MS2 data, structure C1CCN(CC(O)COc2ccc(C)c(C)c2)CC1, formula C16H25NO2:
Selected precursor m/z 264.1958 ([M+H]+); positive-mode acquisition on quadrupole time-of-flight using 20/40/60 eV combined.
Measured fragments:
over 30% at m/z 264.1964 98.0966.
5 to 30% at m/z 142.1232 124.1125 105.0700 84.0808.
up to 5% at m/z 161.0966 135.0809 126.1281 110.0967 91.0543 79.0543 77.0386 70.0654.
Collision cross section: 167.0
